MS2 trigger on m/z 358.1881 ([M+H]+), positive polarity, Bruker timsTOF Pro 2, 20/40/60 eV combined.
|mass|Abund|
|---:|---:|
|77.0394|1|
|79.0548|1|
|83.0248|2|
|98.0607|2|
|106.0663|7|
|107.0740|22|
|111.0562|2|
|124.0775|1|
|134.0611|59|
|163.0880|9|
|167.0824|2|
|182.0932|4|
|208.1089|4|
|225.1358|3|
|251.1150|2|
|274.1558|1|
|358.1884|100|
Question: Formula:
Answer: C18H23N5O3
Question: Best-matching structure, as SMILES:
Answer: Cc1noc(C2CN(C3CN(C(=O)Cc4ccncc4C)C3)CCO2)n1
